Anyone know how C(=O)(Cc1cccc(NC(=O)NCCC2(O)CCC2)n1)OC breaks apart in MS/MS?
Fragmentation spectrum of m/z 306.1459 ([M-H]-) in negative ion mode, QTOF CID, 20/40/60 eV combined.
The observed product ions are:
BIG PEAKS (30-100%): 133.041,165.067
MID-SIZE PEAKS (5-30%): 90.035,91.030,92.014,140.072,159.020,191.046
SMALL PEAKS (0-5%): 274.120
Ion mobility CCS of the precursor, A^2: 169.2
